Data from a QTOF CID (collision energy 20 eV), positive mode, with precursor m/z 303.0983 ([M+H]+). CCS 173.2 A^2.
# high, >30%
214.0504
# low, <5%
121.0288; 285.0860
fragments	214.0504 C12H8NO3+
formula	C15H14N2O5
rdbe	10
smiles	O=C(O)CCNC(=O)c1ccc(NC(=O)c2ccco2)cc1
